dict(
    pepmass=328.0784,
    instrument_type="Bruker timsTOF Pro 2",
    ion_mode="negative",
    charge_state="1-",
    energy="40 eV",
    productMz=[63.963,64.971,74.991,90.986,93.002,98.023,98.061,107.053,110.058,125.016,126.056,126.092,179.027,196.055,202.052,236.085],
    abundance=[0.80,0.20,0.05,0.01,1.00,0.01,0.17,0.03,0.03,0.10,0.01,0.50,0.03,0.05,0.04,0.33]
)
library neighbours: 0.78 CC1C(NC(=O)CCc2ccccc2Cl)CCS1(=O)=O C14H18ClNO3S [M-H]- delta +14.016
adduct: [M-H]-
formula: C15H20ClNO3S
fragments: 236.085 C13H15ClNO-, 126.092 C7H12NO-, 93.002 C2H5O2S-, 64.971 HO2S-, 63.963 O2S-
smiles: CC1C(NC(=O)CCCc2ccc(Cl)cc2)CCS1(=O)=O
name: 4-(4-chlorophenyl)-N-[(2S,3S)-2-methyl-1,1-dioxo-1lambda6-thiolan-3-yl]butanamide
